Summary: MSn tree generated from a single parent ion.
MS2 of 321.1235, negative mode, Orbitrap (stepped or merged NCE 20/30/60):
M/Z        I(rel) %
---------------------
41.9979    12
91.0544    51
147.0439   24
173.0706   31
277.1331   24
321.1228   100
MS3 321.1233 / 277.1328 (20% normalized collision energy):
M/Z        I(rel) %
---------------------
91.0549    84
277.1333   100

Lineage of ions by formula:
C19H17N2O3-, minus CO2 gives C18H17N2O-
Q: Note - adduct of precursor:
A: [M-H]-
Q: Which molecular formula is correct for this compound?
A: C19H18N2O3
Q: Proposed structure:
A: Cn1ccc2cc(C(=O)NC(Cc3ccccc3)C(=O)O)ccc21
Q: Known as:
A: EiM08-36796
